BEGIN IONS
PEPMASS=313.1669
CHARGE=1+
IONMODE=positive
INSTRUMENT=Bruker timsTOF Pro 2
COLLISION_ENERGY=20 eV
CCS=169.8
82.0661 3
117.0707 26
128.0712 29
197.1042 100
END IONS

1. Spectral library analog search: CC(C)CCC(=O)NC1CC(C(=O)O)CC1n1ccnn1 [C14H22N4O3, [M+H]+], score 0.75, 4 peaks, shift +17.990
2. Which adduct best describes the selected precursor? [M+H]+
3. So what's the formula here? C17H20N4O2
4. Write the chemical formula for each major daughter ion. 197.1042 C8H13N4O2+, 128.0712 C6H10NO2+, 117.0707 C9H9+, 82.0661 C5H8N+
5. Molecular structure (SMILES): O=C(O)C1CC(NC2CCc3ccccc32)C(n2ccnn2)C1
